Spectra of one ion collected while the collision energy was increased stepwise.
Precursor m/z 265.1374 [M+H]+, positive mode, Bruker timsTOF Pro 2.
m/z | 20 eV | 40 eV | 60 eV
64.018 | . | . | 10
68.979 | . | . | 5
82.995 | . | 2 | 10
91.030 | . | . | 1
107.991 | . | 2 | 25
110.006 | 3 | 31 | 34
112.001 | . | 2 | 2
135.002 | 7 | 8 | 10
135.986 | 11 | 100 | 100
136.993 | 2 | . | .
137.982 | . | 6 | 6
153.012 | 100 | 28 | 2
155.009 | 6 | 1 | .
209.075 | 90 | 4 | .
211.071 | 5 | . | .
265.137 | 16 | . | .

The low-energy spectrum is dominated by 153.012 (C6H5N2OS+), the high-energy spectrum by 135.986 (C6H2NOS+).
{"formula": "C14H20N2OS", "smiles": "CCCCN(C(=O)c1cc(C#N)cs1)C(C)CC"}
